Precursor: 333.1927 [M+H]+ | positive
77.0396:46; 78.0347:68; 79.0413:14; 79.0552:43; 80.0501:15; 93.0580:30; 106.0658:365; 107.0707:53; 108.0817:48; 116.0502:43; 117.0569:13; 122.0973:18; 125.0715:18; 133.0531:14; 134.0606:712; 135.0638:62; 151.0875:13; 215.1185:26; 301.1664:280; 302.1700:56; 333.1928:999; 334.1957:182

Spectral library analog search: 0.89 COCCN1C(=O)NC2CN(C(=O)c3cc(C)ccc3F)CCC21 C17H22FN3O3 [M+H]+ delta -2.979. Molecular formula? C17H24N4O3. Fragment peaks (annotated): 301.1664 C16H21N4O2+, 134.0606 C8H8NO+, 116.0502 C8H6N+, 108.0817 C7H10N+, 106.0658 C7H8N+, 93.0580 C6H7N+, 78.0347 C5H4N+, 77.0396 C6H5+. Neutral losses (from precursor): CH4O (methanol) to 301.1664. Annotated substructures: amide; methoxy; urea; pyridine; piperidine. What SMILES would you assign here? CCc1cnccc1C(=O)N1CCC2C(C1)NC(=O)N2CCOC. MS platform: Bruker timsTOF Pro 2. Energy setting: stepped 20/40/60 eV. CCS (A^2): 178.5.
